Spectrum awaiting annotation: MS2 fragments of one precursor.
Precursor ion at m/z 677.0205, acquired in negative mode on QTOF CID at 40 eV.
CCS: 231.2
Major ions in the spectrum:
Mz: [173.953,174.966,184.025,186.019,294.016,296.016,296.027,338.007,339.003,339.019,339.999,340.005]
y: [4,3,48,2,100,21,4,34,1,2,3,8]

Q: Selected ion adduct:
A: [2M-H]-
Q: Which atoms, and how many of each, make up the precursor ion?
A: C24H23Cl2F4N2O8S2-
Q: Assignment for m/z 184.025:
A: C5H8F2NO2S-
Q: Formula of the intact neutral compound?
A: C12H12ClF2NO4S
Q: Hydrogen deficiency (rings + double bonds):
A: 6
Q: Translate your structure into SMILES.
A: O=C(O)c1cc(Cl)cc(S(=O)(=O)N(CC(F)F)C2CC2)c1
